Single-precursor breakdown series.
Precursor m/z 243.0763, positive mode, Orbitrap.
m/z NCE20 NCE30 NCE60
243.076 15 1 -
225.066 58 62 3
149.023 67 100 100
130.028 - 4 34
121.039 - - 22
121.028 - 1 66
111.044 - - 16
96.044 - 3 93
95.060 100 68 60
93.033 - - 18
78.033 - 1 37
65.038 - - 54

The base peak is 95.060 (C5H7N2+) when the collision energy is low and 149.023 (C8H5O3+) when it is high.
Precursor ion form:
[M+H]+
Based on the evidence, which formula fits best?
C13H10N2O3
SMILES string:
O=C(O)c1ccccc1C(=O)Nc1ccccn1
